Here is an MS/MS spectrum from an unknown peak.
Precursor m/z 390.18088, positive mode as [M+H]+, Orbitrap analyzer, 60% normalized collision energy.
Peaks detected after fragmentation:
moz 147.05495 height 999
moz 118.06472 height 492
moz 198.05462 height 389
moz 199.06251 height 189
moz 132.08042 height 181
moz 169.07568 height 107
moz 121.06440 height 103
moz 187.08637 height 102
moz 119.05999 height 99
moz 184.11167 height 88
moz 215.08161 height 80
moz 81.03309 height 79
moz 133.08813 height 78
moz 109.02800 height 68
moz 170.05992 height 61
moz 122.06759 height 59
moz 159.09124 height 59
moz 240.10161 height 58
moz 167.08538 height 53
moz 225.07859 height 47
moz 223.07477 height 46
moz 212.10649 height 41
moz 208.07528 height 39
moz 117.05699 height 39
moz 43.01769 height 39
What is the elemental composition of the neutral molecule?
C23H23N3O3
Connectivity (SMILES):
CC(=O)Nc1ccc(NC(=O)c2ccoc2CN2c3ccccc3CC2C)cc1
